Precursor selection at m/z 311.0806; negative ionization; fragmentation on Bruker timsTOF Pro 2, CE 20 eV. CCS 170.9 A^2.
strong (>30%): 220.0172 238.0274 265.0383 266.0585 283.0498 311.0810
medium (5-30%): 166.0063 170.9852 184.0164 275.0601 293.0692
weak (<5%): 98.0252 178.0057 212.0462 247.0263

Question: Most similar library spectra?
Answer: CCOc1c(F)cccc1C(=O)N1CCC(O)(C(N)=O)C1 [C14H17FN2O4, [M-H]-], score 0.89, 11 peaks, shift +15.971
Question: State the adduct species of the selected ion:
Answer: [M-H]-
Question: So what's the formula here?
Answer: C14H17ClN2O4
Question: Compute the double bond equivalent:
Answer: 7
Question: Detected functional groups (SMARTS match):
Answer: amide; alcohol; benzene ring; pyrrolidine; aryl chloride
Question: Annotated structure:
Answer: CCOc1cc(Cl)ccc1C(=O)N1CCC(O)(C(N)=O)C1
